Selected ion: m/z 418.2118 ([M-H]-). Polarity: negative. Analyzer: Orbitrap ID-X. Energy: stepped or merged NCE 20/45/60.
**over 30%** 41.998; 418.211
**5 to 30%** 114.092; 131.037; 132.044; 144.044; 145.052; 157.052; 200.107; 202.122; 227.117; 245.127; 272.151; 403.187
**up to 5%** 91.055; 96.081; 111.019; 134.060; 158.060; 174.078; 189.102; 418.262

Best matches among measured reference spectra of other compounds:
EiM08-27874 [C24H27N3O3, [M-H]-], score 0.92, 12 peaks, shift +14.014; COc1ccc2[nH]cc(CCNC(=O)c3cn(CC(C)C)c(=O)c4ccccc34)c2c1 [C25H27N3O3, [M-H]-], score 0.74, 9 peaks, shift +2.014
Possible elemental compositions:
C25H32ClF2N (-0.1 ppm), C15H32F3N5O3S (+3.1 ppm), C25H29N3O3 (-4.3 ppm); 40 CHNOPSFCl formulas within 5 ppm
Based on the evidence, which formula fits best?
C25H29N3O3
Peak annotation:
245.127 C14H17N2O2-; 157.052 C10H7NO-; 144.044 C9H6NO-; 132.044 C8H6NO-; 41.998 CNO-
Are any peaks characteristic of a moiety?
41.998 = cyanate
Structure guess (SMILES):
COc1ccc2[nH]cc(CCNC(=O)C(CC(C)C)N3Cc4ccccc4C3=O)c2c1
Name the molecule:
EiM08-27871
